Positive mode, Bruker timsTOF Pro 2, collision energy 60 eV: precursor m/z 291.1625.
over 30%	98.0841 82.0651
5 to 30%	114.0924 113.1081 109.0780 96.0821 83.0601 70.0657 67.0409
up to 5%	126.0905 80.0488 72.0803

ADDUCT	[M+H]+
FORMULA	C15H19FN4O
GROUPS	secondary amine, tertiary amine, benzene ring, piperazine, aryl fluoride
SMILES	c1c(-c2noc(CN3CCNC(C)C3)n2)ccc(F)c1C
NAME	1-{[3-(4-fluoro-3-methylphenyl)-1,2,4-oxadiazol-5-yl]methyl}-3-methylpiperazine
